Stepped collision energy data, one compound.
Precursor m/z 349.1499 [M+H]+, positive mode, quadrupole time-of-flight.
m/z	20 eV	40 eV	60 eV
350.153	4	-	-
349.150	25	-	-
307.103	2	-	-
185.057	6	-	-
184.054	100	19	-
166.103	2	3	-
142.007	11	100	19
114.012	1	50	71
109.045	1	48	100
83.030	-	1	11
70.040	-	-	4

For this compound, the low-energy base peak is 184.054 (C7H10N3OS+) and the high-energy base peak is 109.045 (C7H6F+).
Fragments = 184.054 C7H10N3OS+; 142.007 C4H4N3OS+; 114.012 C3H4N3S+; 109.045 C7H6F+
Formula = C17H21FN4OS
Smiles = CC(C)n1cnnc1SCC(=O)N(Cc1ccccc1F)C1CC1
Name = N-cyclopropyl-N-[(2-fluorophenyl)methyl]-2-{[4-(propan-2-yl)-4H-1,2,4-triazol-3-yl]sulfanyl}acetamide
